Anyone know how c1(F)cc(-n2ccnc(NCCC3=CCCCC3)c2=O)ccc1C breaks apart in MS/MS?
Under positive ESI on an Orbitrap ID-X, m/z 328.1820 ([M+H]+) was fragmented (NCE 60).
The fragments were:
232.088 94.4 = C12H11FN3O+ | 220.088 24.8 = C11H11FN3O+ | 205.077 38.8 = C11H10FN2O+ | 177.082 61.6 = C10H10FN2+ | 162.071 39.2 | 150.072 12.2 | 148.056 14.0 | 136.056 51.7 | 135.048 11.3 | 123.061 14.7 | 81.070 14.7 = C6H9+ | 67.054 100.0 = C5H7+
